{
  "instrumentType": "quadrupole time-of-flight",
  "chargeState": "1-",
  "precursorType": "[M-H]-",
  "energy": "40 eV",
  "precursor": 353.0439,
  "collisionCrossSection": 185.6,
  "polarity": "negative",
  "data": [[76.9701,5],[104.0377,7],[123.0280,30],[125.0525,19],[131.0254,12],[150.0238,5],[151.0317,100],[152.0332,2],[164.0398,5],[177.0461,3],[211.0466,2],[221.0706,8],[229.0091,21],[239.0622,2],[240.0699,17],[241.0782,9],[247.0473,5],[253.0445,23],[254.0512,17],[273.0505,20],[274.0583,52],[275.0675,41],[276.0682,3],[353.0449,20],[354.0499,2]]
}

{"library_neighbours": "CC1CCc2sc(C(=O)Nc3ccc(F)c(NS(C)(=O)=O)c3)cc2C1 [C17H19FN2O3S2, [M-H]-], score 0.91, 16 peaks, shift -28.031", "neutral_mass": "354.0508", "candidate_formulas": "C15H15FN2O3S2 (+1.0 ppm), C10H17Cl2N6O2P (-4.5 ppm), C11H15FN2O8S (-6.0 ppm); 154 CHNOPSFCl formulas within 10 ppm", "formula": "C15H15FN2O3S2", "smiles": "CS(=O)(=O)Nc1cc(NC(=O)c2cc3c(s2)CCC3)ccc1F", "name": "N-(4-fluoro-3-methanesulfonamidophenyl)-4H,5H,6H-cyclopenta[b]thiophene-2-carboxamide"}
